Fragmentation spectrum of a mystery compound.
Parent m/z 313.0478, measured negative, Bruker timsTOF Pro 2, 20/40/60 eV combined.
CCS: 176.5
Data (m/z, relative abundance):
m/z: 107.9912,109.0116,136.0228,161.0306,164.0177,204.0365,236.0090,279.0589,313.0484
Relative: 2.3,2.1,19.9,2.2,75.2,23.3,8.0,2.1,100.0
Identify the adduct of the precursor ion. [M-H]-. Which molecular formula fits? C16H14N2OS2. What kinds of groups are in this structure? thioether, benzene ring, thiophene, pyrimidine. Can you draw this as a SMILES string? n1c(CSc2ccccc2)[nH]c(=O)c2c3c(sc12)CCC3.
